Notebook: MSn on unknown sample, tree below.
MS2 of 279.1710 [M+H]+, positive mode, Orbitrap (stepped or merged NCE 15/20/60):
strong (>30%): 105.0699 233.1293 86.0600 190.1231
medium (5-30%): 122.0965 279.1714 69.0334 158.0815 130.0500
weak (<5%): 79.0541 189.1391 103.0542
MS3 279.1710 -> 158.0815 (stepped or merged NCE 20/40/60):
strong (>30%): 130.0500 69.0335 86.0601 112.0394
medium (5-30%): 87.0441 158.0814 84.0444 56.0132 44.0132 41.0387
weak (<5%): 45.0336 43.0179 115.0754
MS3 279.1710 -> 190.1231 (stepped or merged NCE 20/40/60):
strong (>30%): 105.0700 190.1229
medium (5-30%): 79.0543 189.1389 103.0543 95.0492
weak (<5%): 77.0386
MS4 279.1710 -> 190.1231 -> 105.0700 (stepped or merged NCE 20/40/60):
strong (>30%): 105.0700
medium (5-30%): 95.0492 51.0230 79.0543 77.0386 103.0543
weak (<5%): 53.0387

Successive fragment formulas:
C15H23N2O3+ -(C8H11N)-> C7H12NO3+
C15H23N2O3+ -(C3H7NO2)-> C12H16NO+ -(C4H7NO)-> C8H9+
Suggest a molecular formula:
C15H22N2O3
Compound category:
Organic acids and derivatives > Carboxylic acids and derivatives > Amino acids, peptides, and analogues
Report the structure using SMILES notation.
CCOC(=O)NCCCC(=O)NCCc1ccccc1
Annotated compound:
santacruzamate A
